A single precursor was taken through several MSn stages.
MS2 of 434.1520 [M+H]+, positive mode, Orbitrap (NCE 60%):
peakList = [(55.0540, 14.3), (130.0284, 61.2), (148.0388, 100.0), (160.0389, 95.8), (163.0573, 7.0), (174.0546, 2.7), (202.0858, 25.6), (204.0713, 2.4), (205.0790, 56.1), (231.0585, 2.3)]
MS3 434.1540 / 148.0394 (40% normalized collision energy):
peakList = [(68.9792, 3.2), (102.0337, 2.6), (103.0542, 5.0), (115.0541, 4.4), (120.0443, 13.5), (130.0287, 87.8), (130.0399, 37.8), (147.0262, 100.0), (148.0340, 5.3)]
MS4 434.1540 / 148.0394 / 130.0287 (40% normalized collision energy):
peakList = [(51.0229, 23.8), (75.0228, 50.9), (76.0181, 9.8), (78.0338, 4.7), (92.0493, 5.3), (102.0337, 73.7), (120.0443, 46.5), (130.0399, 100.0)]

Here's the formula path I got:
C24H24N3O3S+, minus C16H18N2OS gives C8H6NO2+, minus H2O gives C8H4NO+
1. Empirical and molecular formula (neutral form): C24H23N3O3S
2. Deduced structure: Cc1ccc(-c2nc(NC(=O)C(C(C)C)N3C(=O)c4ccccc4C3=O)sc2C)cc1
3. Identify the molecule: 2-(1,3-dioxo-1,3-dihydro-2H-isoindol-2-yl)-3-methyl-N-[5-methyl-4-(4-methylphenyl)-1,3-thiazol-2-yl]butanamide
